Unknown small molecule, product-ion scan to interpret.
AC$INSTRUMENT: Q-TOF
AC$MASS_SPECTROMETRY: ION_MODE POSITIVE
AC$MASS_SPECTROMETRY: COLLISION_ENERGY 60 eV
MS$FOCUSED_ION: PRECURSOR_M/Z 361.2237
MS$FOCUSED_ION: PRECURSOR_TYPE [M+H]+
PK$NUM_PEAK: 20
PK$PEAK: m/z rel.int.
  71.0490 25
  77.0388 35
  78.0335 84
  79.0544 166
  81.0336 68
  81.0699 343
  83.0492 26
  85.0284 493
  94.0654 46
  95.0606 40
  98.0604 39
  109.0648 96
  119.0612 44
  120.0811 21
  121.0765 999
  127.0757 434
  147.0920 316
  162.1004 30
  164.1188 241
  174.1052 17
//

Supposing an [M+H]+ ion, M works out to 361.2237 - 1.0073 = 360.2164 Da.
Candidate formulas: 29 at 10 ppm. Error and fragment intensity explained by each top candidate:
C19H28N4O3 +0.8 ppm, 100%
C16H29FN4O4 -2.4 ppm, 90%
C13H29N8O2P +3.6 ppm, 99%
C12H25FN10O2 +5.1 ppm, 99%
C16H32N4O3S -8.6 ppm, 89%
Rather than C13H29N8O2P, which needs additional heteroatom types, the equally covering C19H28N4O3 is selected (+0.8 ppm, RDBE 8).
Peak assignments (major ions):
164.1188 C9H14N3+, loss of C10H15NO3
147.0920 C9H11N2+, loss of C10H18N2O3
127.0757 C7H11O2+, loss of C12H18N4O
121.0765 C7H9N2+, loss of C12H20N2O3
85.0284 C4H5O2+, loss of C15H24N4O
81.0699 C6H9+, loss of C13H20N4O3
79.0544 C6H7+, loss of C13H22N4O3
The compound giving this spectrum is N-{3-oxo-3-[4-(pyridin-2-yl)piperazin-1-yl]propyl}-3-(oxolan-2-yl)propanamide, C19H28N4O3, SMILES O=C(CCC1CCCO1)NCCC(=O)N1CCN(c2ccccn2)CC1.
